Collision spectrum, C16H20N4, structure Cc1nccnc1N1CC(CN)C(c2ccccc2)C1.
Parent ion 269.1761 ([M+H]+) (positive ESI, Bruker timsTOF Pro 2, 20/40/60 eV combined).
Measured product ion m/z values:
[91.055, 63](C7H7+) [93.045, 17](C5H5N2+) [110.072, 5](C5H8N3+) [115.055, 15](C9H7+) [116.062, 13](C9H8+) [117.070, 6](C9H9+) [122.072, 43](C6H8N3+) [127.055, 4](C10H7+) [128.062, 17](C10H8+) [129.070, 12](C10H9+) [131.086, 42](C10H11+) [134.072, 13](C7H8N3+) [143.086, 12](C11H11+) [144.084, 5] [160.087, 8](C9H10N3+) [161.095, 7](C9H11N3+) [210.103, 4](C13H12N3+) [240.151, 6](C15H18N3+) [252.150, 100](C16H18N3+) [269.177, 68](C16H21N4+)
CCS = 164.9
